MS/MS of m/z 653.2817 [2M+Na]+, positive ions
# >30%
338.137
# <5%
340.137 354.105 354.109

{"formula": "C18H21NO4", "precursor_ion": "C36H42N2NaO8+", "fragments": "338.137 C18H21NNaO4+", "rdbe": "9", "instrument": "Bruker timsTOF Pro 2", "collision_energy": "40 eV", "ccs": "236.4"}
